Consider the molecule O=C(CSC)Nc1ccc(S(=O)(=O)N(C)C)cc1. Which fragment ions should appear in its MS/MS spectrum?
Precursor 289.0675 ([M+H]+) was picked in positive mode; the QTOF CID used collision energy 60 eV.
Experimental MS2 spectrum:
peak_mz	Abundance [%]
65.039	12
77.039	80
78.034	38
79.055	18
80.049	40
92.050	16
104.049	100
106.064	19
108.044	42
132.045	9
133.052	38
136.021	11
